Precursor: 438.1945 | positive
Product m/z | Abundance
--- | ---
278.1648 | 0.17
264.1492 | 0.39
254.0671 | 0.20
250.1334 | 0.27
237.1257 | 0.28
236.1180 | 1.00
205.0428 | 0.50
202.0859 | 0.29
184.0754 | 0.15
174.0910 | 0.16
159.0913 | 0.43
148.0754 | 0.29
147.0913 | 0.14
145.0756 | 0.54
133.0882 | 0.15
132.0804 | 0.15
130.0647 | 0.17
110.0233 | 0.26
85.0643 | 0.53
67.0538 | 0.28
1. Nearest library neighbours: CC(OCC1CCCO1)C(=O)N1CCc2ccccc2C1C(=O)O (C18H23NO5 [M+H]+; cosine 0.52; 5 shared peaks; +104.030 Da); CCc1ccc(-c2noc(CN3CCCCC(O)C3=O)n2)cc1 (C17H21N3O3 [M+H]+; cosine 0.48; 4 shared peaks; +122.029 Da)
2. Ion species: [M+H]+
3. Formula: C23H27N5O2S
4. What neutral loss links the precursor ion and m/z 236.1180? C8H14N2O2S
5. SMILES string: CCCn1c(CCc2cccc(NS(=O)(=O)c3cnn(CC)c3)c2)nc2ccccc21
6. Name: 1-ETHYL-N-{3-[2-(1-PROPYL-1H-1,3-BENZODIAZOL-2-YL)ETHYL]PHENYL}-1H-PYRAZOLE-4-SULFONAMIDE
7. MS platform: Orbitrap ID-X
8. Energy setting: 60% (normalized)
